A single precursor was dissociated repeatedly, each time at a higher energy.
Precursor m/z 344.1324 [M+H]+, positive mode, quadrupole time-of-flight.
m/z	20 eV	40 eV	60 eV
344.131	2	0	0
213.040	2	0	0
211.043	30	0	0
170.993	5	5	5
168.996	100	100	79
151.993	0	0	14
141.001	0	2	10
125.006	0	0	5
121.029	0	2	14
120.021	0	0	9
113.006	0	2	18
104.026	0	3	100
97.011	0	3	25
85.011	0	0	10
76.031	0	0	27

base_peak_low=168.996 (C7H5O3S+); base_peak_high=104.026 (C7H4O+)
- Which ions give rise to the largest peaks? 211.043 C10H11O3S+, 168.996 C7H5O3S+, 151.993 C7H4O2S+, 113.006 C5H5OS+, 104.026 C7H4O+, 97.011 C5H5S+, 76.031 C6H4+
- Give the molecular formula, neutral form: C19H21NO3S
- 2D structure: CC1CN(C(=O)c2ccccc2S(=O)(=O)C(C)C)c2ccccc21
